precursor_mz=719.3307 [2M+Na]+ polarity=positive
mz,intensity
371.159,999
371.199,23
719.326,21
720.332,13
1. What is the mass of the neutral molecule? 348.1699
2. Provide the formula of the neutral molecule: C19H20N6O
3. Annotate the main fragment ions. 371.159 C19H20N6NaO+
4. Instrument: Bruker timsTOF Pro 2
5. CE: 20 eV
6. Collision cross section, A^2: 249.1
